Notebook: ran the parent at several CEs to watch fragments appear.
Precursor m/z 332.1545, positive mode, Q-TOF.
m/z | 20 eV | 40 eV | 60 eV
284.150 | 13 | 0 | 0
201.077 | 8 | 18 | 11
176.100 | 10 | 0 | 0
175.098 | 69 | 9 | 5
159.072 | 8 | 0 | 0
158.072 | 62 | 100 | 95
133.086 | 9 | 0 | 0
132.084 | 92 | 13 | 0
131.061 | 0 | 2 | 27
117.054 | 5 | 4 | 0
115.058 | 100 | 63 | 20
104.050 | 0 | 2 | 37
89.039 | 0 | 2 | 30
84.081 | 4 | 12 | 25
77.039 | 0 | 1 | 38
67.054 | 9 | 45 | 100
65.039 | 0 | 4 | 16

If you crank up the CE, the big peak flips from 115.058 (C6H11S+) to 67.054 (C5H7+).
adduct: [M+H]+
fragments: 284.150 C15H18N5O+; 201.077 C10H9N4O+; 175.098 C9H11N4+; 158.072 C9H8N3+; 132.084 C6H14NS+; 131.061 C8H7N2+; 115.058 C6H11S+; 104.050 C7H6N+
formula: C16H21N5OS
smiles: CSC1CCCC1NC(=O)NCc1cccc(-n2cncn2)c1
